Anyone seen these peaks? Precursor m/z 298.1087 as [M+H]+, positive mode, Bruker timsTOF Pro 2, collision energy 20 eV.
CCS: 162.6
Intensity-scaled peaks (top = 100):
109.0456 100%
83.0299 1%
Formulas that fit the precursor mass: C14H16FNO5 (+0.6 ppm), C12H18F3NO2S (+1.3 ppm), C12H24ClNOS2 (+8.9 ppm); 33 CHNOPSFCl formulas within 10 ppm. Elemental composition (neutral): C14H16FNO5. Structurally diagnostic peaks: 109.0456 = fluorobenzyl. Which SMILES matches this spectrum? c1(F)ccc(CN(CC(=O)O)C(=O)C2COCCO2)cc1.
